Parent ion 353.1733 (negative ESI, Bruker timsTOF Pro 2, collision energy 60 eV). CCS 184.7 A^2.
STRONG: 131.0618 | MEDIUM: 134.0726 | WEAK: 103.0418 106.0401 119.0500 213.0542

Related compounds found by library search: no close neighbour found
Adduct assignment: [M-H]-
Candidate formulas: C18H22N6O2 (+0.4 ppm), C11H27FN8S2 (+6.1 ppm), C13H20F2N10 (-9.8 ppm); 51 CHNOPSFCl formulas within 10 ppm
What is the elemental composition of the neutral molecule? C18H22N6O2
Identify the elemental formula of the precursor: C18H21N6O2-
What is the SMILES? Cc1ccn2cc(C(=O)N(C)CC3OCCC3c3nc(C)n[nH]3)nc2c1
